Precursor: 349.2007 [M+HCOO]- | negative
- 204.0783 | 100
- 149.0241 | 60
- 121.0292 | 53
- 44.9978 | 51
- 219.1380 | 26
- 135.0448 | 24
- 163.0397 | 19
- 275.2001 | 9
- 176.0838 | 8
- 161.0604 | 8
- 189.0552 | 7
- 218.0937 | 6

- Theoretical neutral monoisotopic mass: 304.2038
- Possible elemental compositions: C12H25FN6O2 (+0.6 ppm), C14H29ClN4O (-1.6 ppm), C17H27F3O (+3.6 ppm), C15H24N6O (+4.4 ppm), C19H28O3 (-4.4 ppm); 7 CHNOPSFCl formulas within 5 ppm
- Determine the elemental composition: C19H28O3
- Exercise: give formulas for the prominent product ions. 275.2001 C18H27O2-, 219.1380 C14H19O2-, 204.0783 C12H12O3-, 176.0838 C11H12O2-, 163.0397 C9H7O3-, 149.0241 C8H5O3-, 135.0448 C8H7O2-, 121.0292 C7H5O2-
- From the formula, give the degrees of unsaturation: 6
- What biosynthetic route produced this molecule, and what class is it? Polyketides; Aromatic polyketides
- Name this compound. Flavoglaucin
- Deduced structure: CCCCCCCc1c(O)cc(CC=C(C)C)c(O)c1C=O
- Which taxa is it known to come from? Aspergillus glaucus, Aspergillus ruber, Aspergillus chevalieri and others
- Instrument: Orbitrap ID-X
- Collision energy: NCE 60
